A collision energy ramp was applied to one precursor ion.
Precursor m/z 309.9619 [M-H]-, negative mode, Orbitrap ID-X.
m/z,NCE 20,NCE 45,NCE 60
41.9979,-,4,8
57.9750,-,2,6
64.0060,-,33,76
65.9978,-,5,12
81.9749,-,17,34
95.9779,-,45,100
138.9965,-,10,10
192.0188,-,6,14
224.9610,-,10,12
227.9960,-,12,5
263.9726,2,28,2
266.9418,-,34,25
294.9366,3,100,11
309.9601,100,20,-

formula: C12H7Cl2N3OS
smiles: CSc1nc(-c2ccc(Cl)cc2Cl)[nH]c(=O)c1C#N
